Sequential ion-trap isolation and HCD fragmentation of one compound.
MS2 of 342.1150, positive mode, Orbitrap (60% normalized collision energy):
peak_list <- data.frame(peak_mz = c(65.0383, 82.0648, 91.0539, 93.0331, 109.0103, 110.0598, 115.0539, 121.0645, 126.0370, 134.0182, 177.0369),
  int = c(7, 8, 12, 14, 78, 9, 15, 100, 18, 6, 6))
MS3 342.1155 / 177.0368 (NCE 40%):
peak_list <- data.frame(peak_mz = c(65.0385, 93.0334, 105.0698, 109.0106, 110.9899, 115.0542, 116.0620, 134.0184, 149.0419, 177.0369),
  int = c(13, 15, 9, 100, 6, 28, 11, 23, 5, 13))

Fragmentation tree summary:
C19H20NO3S+, minus C9H11NO2 gives C10H9OS+
Selected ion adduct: [M+H]+. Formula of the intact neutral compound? C19H19NO3S. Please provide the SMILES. COc1cccc(CC(=O)NCC(c2ccco2)c2cccs2)c1. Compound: N-[2-(furan-2-yl)-2-(thiophen-2-yl)ethyl]-2-(3-methoxyphenyl)acetamide.
